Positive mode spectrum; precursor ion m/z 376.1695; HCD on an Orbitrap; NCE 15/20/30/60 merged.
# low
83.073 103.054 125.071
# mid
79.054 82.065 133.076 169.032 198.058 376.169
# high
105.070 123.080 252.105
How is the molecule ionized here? [M+H]+
What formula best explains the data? C19H25N3O3S
Structure, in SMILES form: Cc1ccc(C)c(S(=O)(=O)N2CCCC(Oc3cc(C)nc(C)n3)C2)c1
